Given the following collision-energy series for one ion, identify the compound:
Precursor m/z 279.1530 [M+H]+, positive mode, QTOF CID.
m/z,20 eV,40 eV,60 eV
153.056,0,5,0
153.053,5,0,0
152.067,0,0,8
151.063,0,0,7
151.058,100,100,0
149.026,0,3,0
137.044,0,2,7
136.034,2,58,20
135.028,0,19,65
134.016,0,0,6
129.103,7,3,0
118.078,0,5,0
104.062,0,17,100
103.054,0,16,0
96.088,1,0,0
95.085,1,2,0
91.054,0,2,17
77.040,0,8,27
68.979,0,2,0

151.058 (C9H11S+) dominates at low energy and 104.062 (C8H8+) at high energy.
fragments	151.058 C9H11S+, 136.034 C8H8S+, 135.028 C8H7S+, 104.062 C8H8+, 103.054 C8H7+, 91.054 C7H7+
formula	C15H22N2OS
smiles	c1cc(SC)ccc1C(C)NC(=O)NC1CCCC1
